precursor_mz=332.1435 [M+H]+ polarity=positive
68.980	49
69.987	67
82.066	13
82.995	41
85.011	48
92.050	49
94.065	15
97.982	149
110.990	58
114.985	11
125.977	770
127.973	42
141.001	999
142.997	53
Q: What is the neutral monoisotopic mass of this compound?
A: 331.1354
Q: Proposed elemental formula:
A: C17H21N3O2S
Q: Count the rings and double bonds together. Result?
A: 9
Q: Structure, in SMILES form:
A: c1(OC)ccsc1C(=O)N(Cc1cccnc1)CC1CCNC1
Q: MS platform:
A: Bruker timsTOF Pro 2
Q: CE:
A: 60 eV
Q: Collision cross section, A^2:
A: 178.1
